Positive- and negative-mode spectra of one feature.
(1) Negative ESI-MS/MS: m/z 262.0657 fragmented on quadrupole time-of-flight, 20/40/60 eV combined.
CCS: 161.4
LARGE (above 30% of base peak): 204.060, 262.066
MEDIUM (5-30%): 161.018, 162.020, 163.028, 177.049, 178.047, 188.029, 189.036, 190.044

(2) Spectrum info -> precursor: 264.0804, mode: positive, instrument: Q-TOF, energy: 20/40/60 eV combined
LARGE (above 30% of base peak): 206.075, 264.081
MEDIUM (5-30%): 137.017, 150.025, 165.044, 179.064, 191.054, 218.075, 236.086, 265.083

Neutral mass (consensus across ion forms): 263.0730 from 262.0657 as [M-H]-, 263.0731 from 264.0804 as [M+H]+
MolecularFormula:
C12H13N3O2S
Fragment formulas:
from the [M+H]+ precursor, 236.086 C11H14N3OS+, 218.075 C11H12N3S+, 206.075 C10H12N3S+, 150.025 C7H6N2S+, 137.017 C6H5N2S+
Structure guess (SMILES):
CCc1cc2c(NC3CCOC3=O)ncnc2s1
